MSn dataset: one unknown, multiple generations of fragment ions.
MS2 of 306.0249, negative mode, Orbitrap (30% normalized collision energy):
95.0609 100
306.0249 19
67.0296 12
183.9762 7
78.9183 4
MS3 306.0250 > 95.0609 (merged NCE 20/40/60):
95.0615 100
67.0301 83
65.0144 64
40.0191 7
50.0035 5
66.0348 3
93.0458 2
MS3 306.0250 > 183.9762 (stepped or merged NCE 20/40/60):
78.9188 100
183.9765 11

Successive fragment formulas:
C13H13BrN3O- -(C8H6BrNO)-> C5H7N2-
C13H13BrN3O- -(C6H6N2O)-> C7H7BrN-
1. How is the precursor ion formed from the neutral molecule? [M-H]-
2. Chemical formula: C13H14BrN3O
3. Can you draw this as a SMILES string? CCn1cc(C(=O)Nc2ccc(Br)c(C)c2)cn1
